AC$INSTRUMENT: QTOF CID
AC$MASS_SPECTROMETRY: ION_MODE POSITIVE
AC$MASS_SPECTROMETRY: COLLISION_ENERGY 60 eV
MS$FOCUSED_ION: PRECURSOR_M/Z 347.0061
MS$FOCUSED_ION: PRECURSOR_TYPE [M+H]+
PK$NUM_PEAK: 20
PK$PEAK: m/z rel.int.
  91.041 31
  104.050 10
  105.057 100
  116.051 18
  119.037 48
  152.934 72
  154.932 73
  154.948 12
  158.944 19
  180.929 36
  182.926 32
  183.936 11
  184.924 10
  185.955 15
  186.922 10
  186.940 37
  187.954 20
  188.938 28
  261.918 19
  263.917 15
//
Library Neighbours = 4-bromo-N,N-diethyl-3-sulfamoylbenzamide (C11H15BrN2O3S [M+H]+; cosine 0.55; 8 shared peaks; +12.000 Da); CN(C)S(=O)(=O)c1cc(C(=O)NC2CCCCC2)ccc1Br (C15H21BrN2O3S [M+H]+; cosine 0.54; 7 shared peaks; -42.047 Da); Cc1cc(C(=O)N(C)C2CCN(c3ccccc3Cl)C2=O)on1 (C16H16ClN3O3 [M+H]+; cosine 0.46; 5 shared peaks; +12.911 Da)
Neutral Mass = 345.9987
Formula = C12H15BrN2O3S
Fragments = 261.918 C7H5BrNO3S+, 180.929 C7H2BrO+, 154.948 C6H4Br+, 152.934 C6H2Br+
Groups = amide, sulfonamide, benzene ring, aryl bromide
Smiles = CN(C(=O)c1ccc(Br)c(S(N)(=O)=O)c1)C1CCC1
